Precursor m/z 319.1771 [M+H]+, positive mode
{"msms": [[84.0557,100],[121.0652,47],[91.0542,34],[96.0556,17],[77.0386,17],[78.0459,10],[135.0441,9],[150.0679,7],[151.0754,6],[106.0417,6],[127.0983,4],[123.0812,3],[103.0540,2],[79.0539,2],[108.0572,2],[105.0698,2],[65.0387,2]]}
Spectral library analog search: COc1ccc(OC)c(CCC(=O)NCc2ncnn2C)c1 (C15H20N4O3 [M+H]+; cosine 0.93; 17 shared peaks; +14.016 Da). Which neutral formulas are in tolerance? C13H23FN4O4 (-1.6 ppm), C16H22N4O3 (+2.0 ppm), C15H27ClN2O3 (-3.8 ppm), C12H26F3N2O2P (+4.5 ppm), C11H22F4N4O2 (+6.1 ppm); 23 CHNOPSFCl formulas within 10 ppm. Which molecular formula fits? C16H22N4O3. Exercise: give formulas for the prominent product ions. 150.0679 C7H8N3O+; 135.0441 C8H7O2+; 121.0652 C8H9O+; 96.0556 C4H6N3+; 91.0542 C7H7+; 84.0557 C3H6N3+; 78.0459 C6H6+; 77.0386 C6H5+. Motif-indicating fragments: 91.0542 = benzyl/tropylium; 77.0386 = phenyl. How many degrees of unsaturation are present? 8. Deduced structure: COc1ccc(OC)c(CCC(=O)N(C)Cc2nc(C)n[nH]2)c1. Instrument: Bruker timsTOF Pro 2. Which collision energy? 60 eV. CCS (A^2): 167.9.
